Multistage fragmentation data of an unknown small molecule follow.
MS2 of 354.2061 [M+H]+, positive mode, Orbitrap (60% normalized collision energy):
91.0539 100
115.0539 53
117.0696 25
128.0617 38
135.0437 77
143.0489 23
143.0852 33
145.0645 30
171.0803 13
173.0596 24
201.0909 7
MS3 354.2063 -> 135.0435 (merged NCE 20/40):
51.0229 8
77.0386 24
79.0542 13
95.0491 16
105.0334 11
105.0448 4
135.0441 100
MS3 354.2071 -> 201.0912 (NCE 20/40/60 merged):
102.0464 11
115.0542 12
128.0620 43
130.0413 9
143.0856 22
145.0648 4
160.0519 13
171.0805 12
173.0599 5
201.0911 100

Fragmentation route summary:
C22H28NO3+ -(C14H21NO)-> C8H7O2+
C22H28NO3+ -(C9H15NO)-> C13H13O2+
Q: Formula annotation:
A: C22H27NO3
Q: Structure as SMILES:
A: CC(CNCC1(c2ccc3c(c2)OCO3)CCOCC1)c1ccccc1
